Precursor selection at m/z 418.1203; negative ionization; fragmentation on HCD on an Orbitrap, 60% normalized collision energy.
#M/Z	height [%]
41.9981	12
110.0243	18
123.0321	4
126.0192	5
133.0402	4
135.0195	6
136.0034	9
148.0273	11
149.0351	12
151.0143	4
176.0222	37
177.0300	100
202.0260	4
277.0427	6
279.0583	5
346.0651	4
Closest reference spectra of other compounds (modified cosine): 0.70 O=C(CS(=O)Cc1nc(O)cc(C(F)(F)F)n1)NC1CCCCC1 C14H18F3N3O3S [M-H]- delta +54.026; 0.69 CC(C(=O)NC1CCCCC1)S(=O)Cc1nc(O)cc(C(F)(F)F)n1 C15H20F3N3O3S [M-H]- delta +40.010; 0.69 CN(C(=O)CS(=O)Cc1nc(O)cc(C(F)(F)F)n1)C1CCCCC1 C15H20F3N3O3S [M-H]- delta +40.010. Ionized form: [M-H]-. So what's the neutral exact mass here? 419.1293. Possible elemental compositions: C12H20F3N5O8 (+2.8 ppm), C20H19F2N3O5 (-4.1 ppm), C18H22ClN7OS (-4.6 ppm); 95 CHNOPSFCl formulas within 5 ppm. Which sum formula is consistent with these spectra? C20H19F2N3O5. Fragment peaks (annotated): 277.0427 C13H7F2N2O3-; 177.0300 C8H5N2O3-; 176.0222 C8H4N2O3-; 149.0351 C7H5N2O2-; 148.0273 C7H4N2O2-; 136.0034 C6H2NO3-; 110.0243 C5H4NO2-; 41.9981 CNO-. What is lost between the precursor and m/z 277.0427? C7H11NO2. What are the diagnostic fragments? 41.9981 = cyanate. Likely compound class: Organoheterocyclic compounds > Pyridines and derivatives > Pyridinecarboxylic acids and derivatives. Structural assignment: CC1CCOC2Cn3cc(C(=O)NCc4ccc(F)cc4F)c(=O)c(O)c3C(=O)N12. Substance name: Dolutegravir.
